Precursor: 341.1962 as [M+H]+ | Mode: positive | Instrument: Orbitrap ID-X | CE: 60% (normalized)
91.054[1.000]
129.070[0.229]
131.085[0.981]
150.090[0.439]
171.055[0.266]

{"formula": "C19H24N4O2", "precursor_ion": "C19H25N4O2+", "fragments": "150.090 C7H10N4+; 131.085 C10H11+; 91.054 C7H7+", "smiles": "COCc1nc2n(n1)CCCC2NC(=O)C(c1ccccc1)C1CC1"}
